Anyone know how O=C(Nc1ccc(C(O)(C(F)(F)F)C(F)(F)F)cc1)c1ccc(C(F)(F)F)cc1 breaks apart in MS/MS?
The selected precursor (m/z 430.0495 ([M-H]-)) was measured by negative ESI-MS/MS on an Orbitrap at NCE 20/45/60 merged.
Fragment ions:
430.048 100 C17H9F9NO2-
360.045 80
310.048 3
284.014 7
264.063 10
263.054 2
241.008 3
214.011 19
189.016 6
145.027 39 C7H4F3-
68.995 10 CF3-
